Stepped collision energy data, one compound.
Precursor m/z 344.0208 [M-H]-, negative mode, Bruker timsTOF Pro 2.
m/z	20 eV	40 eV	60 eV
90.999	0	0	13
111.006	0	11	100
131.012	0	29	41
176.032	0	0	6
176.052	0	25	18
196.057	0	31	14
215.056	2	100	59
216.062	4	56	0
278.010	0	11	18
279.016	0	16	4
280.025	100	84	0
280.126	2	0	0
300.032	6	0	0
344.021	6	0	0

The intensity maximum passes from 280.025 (C13H8F2NO2S-) at low energy to 111.006 (C6HF2-) at high energy.
1. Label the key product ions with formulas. 280.025 C13H8F2NO2S-; 278.010 C13H6F2NO2S-; 131.012 C6H2F3-; 111.006 C6HF2-; 90.999 C6F-
2. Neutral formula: C14H10F3NO4S
3. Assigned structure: O=C(O)Cc1cccc(NS(=O)(=O)c2c(F)cc(F)cc2F)c1
